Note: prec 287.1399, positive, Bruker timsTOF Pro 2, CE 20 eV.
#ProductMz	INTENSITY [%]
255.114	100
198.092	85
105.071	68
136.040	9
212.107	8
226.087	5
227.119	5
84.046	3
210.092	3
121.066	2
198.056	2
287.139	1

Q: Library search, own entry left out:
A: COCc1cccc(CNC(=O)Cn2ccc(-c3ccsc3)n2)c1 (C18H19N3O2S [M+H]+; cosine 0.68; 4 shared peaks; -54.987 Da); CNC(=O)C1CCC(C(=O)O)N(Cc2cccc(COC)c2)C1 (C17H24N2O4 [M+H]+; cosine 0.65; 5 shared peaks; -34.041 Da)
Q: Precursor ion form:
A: [M+H]+
Q: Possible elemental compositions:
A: C14H23O4P (-2.7 ppm), C16H18N2O3 (+3.1 ppm), C10H19N6O2P (+6.7 ppm); 30 CHNOPSFCl formulas within 10 ppm
Q: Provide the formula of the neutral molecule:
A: C16H18N2O3
Q: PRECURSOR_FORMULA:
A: C16H19N2O3+
Q: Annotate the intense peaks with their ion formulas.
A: 255.114 C15H15N2O2+; 227.119 C14H15N2O+; 226.087 C14H12NO2+; 136.040 C7H6NO2+; 105.071 C8H9+
Q: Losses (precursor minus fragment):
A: CH4O (methanol) to 255.114
Q: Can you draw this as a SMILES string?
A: COCc1cccc(CNC(=O)c2ccn(C)c(=O)c2)c1
Q: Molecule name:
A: N-{[3-(methoxymethyl)phenyl]methyl}-1-methyl-2-oxo-1,2-dihydropyridine-4-carboxamide
